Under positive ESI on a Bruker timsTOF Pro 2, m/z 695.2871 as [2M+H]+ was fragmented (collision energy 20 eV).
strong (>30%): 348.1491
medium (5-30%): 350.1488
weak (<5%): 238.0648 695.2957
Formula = C16H21N5O2S
Smiles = O=C(Cn1cnnn1)Nc1cccc(CS(=O)C2CCCCC2)c1
